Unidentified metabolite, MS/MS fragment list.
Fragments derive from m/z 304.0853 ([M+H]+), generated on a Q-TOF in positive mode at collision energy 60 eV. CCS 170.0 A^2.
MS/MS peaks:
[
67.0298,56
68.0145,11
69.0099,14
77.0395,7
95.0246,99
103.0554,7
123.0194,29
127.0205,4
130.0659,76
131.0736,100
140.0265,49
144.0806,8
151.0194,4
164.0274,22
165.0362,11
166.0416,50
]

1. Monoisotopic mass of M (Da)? 303.0775
2. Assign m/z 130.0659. C9H8N+
3. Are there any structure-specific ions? 77.0395 = phenyl
4. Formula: C15H14ClN3O2
5. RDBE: 10
6. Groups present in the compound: amide, benzene ring, aryl chloride
7. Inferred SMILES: CC1(C)CN(C(=O)c2ccc(=O)[nH]n2)c2cccc(Cl)c21
8. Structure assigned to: 6-(4-chloro-3,3-dimethyl-2,3-dihydro-1H-indole-1-carbonyl)-2,3-dihydropyridazin-3-one
